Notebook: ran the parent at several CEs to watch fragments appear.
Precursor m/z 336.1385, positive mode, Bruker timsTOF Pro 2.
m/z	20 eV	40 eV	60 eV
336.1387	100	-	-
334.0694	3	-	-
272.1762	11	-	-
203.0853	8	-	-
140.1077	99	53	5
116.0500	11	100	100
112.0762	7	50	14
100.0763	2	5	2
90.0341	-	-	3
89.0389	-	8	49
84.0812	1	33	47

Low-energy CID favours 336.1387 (C16H22N3O3S+), whereas high-energy CID favours 116.0500 (C8H6N+).
1. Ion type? [M+H]+
2. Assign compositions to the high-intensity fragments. 140.1077 C8H14NO+; 116.0500 C8H6N+; 112.0762 C6H10NO+; 89.0389 C7H5+; 84.0812 C5H10N+
3. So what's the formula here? C16H21N3O3S
4. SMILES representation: N#Cc1cccc(CS(=O)(=O)NCCCN2CCCCC2=O)c1
